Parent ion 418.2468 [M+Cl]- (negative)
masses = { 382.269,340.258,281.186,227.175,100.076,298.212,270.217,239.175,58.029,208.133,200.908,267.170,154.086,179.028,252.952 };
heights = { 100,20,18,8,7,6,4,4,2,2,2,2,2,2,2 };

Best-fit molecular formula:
C20H37N3O4
Identify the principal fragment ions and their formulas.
382.269 C20H36N3O4-; 340.258 C18H34N3O3-; 298.212 C15H28N3O3-; 281.186 C15H25N2O3-; 270.217 C14H28N3O2-; 239.175 C13H23N2O2-; 227.175 C12H23N2O2-; 100.076 C5H10NO-
Which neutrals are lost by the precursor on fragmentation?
ClH (hydrogen chloride) to 382.269
Total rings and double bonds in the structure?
4
Assign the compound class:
Amino acids, peptides, and analogues
What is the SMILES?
O=C(C)NC(CC(C)C)C(=O)NC(CC(C)C)C(=O)NC(C=O)CCCC
Name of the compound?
Calpain inhibitor I
Which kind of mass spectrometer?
Orbitrap ID-X
Which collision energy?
30% (normalized)
